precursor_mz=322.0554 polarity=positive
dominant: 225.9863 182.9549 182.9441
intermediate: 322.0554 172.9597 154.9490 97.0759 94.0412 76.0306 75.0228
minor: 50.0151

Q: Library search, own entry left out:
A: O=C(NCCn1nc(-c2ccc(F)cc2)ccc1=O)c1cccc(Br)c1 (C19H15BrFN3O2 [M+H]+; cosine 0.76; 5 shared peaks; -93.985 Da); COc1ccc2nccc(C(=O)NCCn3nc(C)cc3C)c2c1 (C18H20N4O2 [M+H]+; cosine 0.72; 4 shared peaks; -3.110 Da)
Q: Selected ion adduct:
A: [M+H]+
Q: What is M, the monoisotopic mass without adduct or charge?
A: 321.0477
Q: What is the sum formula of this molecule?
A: C14H16BrN3O
Q: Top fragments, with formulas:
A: 225.9863 C9H9BrNO+; 182.9441 C7H4BrO+; 76.0306 C6H4+
Q: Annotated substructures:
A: amide, benzene ring, pyrazole, aryl bromide
Q: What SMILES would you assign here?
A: Cc1cc(C)n(CCNC(=O)c2cccc(Br)c2)n1
Q: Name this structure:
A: 3-bromo-N-[2-(3,5-dimethyl-1H-pyrazol-1-yl)ethyl]benzamide
Q: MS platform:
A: Orbitrap ID-X, MSn scans merged into one pseudo-MS2
Q: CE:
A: stepped or merged NCE 20/30/40/60
